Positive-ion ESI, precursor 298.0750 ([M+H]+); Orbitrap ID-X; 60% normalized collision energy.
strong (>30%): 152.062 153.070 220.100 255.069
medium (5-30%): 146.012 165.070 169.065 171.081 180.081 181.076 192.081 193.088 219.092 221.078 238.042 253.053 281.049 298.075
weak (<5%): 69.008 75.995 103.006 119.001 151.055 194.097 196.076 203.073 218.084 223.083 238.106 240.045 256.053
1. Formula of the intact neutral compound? C16H12ClN3O
2. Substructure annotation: aniline nitrogen, benzene ring, pyrimidine, aryl chloride
3. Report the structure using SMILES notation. Nc1nc(=O)n(-c2cccc(-c3ccccc3)c2)cc1Cl
